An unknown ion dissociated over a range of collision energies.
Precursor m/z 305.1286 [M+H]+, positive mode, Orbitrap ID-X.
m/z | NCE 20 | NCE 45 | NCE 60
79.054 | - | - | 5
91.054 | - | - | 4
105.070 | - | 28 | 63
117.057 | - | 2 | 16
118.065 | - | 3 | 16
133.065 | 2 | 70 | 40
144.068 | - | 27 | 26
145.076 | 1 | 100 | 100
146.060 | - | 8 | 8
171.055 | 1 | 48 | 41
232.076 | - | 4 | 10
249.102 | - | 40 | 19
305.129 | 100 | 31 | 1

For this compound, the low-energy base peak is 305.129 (C19H17N2O2+) and the high-energy base peak is 145.076 (C9H9N2+).
1. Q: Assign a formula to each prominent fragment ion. 249.102 C16H13N2O+, 171.055 C10H7N2O+, 145.076 C9H9N2+, 144.068 C9H8N2+, 133.065 C9H9O+, 118.065 C8H8N+, 117.057 C8H7N+, 105.070 C8H9+
2. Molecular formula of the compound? C19H16N2O2
3. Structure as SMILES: O=C(Nc1cnc2ccccc2c1)C1CCOc2ccccc21
